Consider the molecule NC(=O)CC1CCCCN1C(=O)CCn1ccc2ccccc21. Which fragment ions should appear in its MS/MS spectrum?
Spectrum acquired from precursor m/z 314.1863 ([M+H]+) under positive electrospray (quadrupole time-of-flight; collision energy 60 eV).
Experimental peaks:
m/z (Th) & I(rel) % \\
77.0393 & 6 \\
84.0813 & 25 \\
103.0549 & 12 \\
128.0497 & 2 \\
130.0657 & 100 \\
Ion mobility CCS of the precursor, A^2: 165.8
